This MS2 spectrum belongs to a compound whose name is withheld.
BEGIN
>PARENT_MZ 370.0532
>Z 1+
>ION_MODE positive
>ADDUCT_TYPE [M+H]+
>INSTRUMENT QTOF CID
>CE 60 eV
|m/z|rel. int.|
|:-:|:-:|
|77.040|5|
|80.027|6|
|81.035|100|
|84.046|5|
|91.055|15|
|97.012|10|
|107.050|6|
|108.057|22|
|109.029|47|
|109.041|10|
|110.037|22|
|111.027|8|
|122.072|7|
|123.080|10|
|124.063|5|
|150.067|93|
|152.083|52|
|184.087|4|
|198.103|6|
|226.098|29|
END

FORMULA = C14H15N3O5S2
GROUPS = sulfone; sulfonamide; benzene ring; pyrimidine
SMILES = Cc1cc(=O)n2c(n1)N(S(=O)(=O)c1ccccc1S(C)(=O)=O)CC2
